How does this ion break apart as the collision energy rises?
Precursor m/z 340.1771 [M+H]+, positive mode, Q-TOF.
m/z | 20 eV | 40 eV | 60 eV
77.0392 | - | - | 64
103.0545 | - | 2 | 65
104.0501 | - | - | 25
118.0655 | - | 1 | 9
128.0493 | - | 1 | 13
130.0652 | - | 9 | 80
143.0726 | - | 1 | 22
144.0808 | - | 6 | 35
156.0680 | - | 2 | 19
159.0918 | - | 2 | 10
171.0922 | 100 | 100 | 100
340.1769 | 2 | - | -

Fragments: 171.0922 C11H11N2+, 159.0918 C10H11N2+, 156.0680 C10H8N2+, 128.0493 C9H6N+, 77.0392 C6H5+
Formula: C18H21N5O2
Smiles: Cc1noc(C2COCCN2Cc2cn(-c3ccccc3)nc2C)n1
Name: 3-(3-methyl-1,2,4-oxadiazol-5-yl)-4-[(3-methyl-1-phenyl-1H-pyrazol-4-yl)methyl]morpholine
